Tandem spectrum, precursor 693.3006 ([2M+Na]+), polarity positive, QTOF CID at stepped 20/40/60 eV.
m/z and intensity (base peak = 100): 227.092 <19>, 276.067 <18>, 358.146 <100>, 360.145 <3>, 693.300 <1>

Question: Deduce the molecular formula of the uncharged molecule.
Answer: C18H25NO3S
Question: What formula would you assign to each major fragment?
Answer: 358.146 C18H25NNaO3S+, 276.067 C12H15NNaO3S+
Question: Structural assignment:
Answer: O=C(Nc1cccc(CS(=O)C2CCCCC2)c1)C1CCCO1
